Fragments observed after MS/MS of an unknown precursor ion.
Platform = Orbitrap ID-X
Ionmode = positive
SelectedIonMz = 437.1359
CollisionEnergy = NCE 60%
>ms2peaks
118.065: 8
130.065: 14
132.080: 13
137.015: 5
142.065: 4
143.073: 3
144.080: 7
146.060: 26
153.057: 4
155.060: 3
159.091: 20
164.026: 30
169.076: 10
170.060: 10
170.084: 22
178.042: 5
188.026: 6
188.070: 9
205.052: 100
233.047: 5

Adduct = [M+H]+
Formula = C23H21ClN4O3
Smiles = Cc1[nH]nc(-c2ccc(Cl)cc2)c1CC(=O)NC(Cc1c[nH]c2ccccc12)C(=O)O
